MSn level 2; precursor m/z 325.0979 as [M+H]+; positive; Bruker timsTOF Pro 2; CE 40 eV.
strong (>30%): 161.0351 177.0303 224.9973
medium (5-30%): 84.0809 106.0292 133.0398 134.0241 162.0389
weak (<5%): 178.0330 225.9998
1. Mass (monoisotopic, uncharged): 324.0892
2. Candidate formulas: C13H14ClFN6O (+1.4 ppm), C13H16N4O4S (+4.3 ppm), C18H16N2O2S (-8.1 ppm), C18H13F5 (-9.6 ppm), C13H19ClF2N2OS (+9.7 ppm); 74 CHNOPSFCl formulas within 10 ppm
3. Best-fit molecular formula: C13H16N4O4S
4. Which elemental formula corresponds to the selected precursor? C13H17N4O4S+
5. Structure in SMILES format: NCC1CCCN1S(=O)(=O)c1ccc2[nH]c(=O)[nH]c(=O)c2c1
6. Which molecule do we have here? 6-{[2-(aminomethyl)pyrrolidin-1-yl]sulfonyl}-1,2,3,4-tetrahydroquinazoline-2,4-dione
